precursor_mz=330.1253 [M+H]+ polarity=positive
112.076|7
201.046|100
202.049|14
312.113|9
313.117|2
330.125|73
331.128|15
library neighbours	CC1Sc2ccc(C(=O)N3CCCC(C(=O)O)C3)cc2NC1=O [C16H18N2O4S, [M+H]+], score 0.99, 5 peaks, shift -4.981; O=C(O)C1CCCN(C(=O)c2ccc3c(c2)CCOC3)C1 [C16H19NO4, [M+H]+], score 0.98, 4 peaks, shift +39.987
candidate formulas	C17H16FN3O3 (+1.4 ppm), C15H21FNO4P (-3.6 ppm), C15H13F2N7 (-6.2 ppm), C10H21F2N5OS2 (+7.5 ppm); 54 CHNOPSFCl formulas within 10 ppm
formula	C17H16FN3O3
neutral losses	H2O (water) to 312.113
smiles	c1(-c2ccc(C(=O)N3CC(C)C(C(=O)O)C3)c(F)c2)cncnc1
instrument	Bruker timsTOF Pro 2
collision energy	20 eV
ccs	180.1
